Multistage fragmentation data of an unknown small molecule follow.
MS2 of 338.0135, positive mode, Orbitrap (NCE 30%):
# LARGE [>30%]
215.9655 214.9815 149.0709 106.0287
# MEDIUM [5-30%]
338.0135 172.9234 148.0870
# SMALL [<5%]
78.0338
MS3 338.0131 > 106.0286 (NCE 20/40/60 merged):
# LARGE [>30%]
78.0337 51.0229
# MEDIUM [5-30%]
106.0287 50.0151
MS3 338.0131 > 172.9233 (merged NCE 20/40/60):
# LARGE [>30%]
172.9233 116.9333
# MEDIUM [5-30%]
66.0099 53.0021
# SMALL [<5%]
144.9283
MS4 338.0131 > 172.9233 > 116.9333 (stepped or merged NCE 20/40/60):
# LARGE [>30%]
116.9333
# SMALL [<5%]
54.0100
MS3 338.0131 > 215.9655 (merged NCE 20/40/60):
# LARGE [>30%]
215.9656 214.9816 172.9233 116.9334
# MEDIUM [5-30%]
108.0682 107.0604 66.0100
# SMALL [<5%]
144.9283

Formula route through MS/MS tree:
C13H13BrN3O3+ -(C7H9BrN2O2)-> C6H4NO+
C13H13BrN3O3+ -(C8H11N3O)-> C5H2BrO2+ -(C2O2)-> C3H2Br+
C13H13BrN3O3+ -(C6H6N2O)-> C7H7BrNO2+
What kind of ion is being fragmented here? [M+H]+
Proposed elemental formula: C13H12BrN3O3
Translate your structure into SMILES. O=C(NCCNC(=O)c1ccc(Br)o1)c1cccnc1
